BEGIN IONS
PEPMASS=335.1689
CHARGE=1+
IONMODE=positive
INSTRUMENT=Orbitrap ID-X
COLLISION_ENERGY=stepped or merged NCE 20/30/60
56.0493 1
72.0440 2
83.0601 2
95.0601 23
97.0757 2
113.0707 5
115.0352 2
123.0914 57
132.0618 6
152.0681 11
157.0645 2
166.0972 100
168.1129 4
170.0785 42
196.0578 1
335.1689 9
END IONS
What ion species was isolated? [M+H]+
What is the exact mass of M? 334.1617
What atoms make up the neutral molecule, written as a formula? C14H21F3N4O2
Product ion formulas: 170.0785 C6H11F3NO+; 166.0972 C8H12N3O+; 123.0914 C7H11N2+
Output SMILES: Cc1cc(CC(C)NC(=O)N2CCC(O)(C(F)(F)F)CC2)n[nH]1
